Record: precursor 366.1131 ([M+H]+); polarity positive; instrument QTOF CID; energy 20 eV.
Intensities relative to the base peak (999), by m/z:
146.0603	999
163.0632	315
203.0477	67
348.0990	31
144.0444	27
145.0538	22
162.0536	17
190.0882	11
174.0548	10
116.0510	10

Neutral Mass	365.1045
Candidate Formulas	C16H19N3O5S (+3.5 ppm), C16H20ClN5OS (-5.2 ppm), C19H24ClNS2 (+5.4 ppm); 105 CHNOPSFCl formulas within 10 ppm
Formula	C16H19N3O5S
Neutral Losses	H2O (water) to 348.0990
Groups	carboxylic acid, methoxy, aniline nitrogen, sulfonamide, benzene ring, pyrazole
Smiles	COCn1nc(C)c(S(=O)(=O)N2CCc3cccc(C(=O)O)c32)c1C
